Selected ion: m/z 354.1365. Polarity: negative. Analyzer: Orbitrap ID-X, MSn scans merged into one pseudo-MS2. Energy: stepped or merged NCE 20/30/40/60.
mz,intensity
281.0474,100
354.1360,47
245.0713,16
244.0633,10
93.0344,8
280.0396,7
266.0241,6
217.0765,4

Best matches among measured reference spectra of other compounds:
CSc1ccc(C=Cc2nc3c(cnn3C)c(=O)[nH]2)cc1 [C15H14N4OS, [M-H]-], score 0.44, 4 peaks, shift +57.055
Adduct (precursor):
[M-H]-
What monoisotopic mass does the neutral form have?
355.1451
Formula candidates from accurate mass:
C15H27F2NO2S2 (-3.8 ppm), C20H22ClN3O (-3.8 ppm), C13H21F4N5S (-4.5 ppm), C11H23FN5O5P (+4.8 ppm); 31 CHNOPSFCl formulas within 5 ppm
Assigned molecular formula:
C20H22ClN3O
MS2 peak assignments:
281.0474 C16H10ClN2O-; 280.0396 C16H9ClN2O-; 245.0713 C16H9N2O-; 217.0765 C15H9N2-; 93.0344 C6H5O-
Determine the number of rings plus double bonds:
11
Assigned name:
amodiaquine
Best-matching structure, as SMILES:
CCN(CC)Cc1cc(Nc2ccnc3cc(Cl)ccc23)ccc1O
